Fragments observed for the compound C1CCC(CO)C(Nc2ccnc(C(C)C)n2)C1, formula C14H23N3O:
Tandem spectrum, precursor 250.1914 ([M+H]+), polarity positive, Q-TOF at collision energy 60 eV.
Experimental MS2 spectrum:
69.045: 3 | 95.048: 17 | 105.045: 3 | 122.072: 100
138.104: 26
CCS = 162.3
